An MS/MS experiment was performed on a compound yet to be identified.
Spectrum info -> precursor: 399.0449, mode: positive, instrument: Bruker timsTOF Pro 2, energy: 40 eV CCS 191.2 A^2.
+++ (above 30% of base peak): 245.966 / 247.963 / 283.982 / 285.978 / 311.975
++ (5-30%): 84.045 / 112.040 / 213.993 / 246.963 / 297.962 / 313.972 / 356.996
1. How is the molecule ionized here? [M+H]+
2. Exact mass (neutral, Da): 398.0371
3. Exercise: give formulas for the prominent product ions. 356.996 C13H11Cl2N4O2S+, 311.975 C12H8Cl2N3OS+, 283.982 C11H8Cl2N3S+, 245.966 C8H6Cl2N3S+, 84.045 C4H6NO+
4. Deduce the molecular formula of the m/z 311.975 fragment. C12H8Cl2N3OS+
5. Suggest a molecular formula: C16H16Cl2N4O2S
6. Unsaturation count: 10
7. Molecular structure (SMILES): CC(C)n1c(SC2CCC(=O)NC2=O)nnc1-c1ccc(Cl)cc1Cl
